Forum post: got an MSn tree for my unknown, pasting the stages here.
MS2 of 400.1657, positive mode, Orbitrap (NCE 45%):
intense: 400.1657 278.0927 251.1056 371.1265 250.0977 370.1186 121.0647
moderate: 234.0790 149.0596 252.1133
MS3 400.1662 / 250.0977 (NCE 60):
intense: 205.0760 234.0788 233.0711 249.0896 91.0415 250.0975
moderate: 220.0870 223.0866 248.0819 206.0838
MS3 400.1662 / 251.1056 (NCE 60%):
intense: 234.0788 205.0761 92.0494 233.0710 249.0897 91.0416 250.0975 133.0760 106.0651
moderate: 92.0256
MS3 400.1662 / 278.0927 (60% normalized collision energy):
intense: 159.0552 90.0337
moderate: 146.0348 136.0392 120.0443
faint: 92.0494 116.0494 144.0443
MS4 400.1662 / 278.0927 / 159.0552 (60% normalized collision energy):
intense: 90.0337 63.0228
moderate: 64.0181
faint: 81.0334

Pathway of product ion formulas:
C24H22N3O3+, minus C9H10O2 gives C15H12N3O+
C24H22N3O3+, minus C8H10O gives C16H12N3O2+, minus C7H5NO gives C9H7N2O+
1. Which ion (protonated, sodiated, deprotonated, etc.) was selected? [M+H]+
2. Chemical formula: C24H21N3O3
3. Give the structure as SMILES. c1(-n2c(C)nc3ccccc3c2=O)cccc(NC(=O)c2ccccc2OCC)c1
